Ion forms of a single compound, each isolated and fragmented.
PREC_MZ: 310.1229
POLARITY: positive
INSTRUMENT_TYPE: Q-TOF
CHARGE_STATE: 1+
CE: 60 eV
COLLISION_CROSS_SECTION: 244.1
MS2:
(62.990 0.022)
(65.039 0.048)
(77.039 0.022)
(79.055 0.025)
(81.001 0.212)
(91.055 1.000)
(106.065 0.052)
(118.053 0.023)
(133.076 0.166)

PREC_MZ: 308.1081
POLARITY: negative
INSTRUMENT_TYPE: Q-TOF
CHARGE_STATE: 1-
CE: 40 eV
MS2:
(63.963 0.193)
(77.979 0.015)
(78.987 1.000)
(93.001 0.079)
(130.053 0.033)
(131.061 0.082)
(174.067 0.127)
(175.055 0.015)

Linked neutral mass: 309.1156 from 310.1229 as [M+H]+; 309.1154 from 308.1081 as [M-H]-
Formula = C14H19N3O3S
Fragments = from the [M+H]+ precursor, 133.076 C8H9N2+, 91.055 C7H7+, 81.001 CH5O2S+
Name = N-(4-methanesulfonylbutan-2-yl)-3-(4-methylphenyl)-1,2,4-oxadiazol-5-amine
Smiles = CS(=O)(=O)CCC(C)Nc1nc(-c2ccc(C)cc2)no1
